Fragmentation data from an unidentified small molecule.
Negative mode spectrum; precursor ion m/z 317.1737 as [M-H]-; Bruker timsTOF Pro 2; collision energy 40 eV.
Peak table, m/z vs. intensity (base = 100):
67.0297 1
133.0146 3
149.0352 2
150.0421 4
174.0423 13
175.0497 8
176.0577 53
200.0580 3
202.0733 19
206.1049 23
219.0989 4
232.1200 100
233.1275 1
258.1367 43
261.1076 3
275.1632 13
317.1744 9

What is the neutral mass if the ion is [M-H]-? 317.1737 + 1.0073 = 318.1810 Da.
24 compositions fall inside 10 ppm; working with C15H22N6O2 (+1.7 ppm; RDBE 8).
Consistent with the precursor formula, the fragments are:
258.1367 C13H16N5O-, loss of C2H5NO
232.1200 C11H14N5O-, loss of C4H7NO
206.1049 C9H12N5O-, loss of C6H9NO
202.0733 C9H8N5O-, loss of C6H13NO
176.0577 C7H6N5O-, loss of C8H15NO
Hit: 6-(4-acetylpiperazin-1-yl)-1-tert-butyl-1H,4H,5H-pyrazolo[3,4-d]pyrimidin-4-one, C15H22N6O2, CC(=O)N1CCN(c2nc3c(cnn3C(C)(C)C)c(=O)[nH]2)CC1
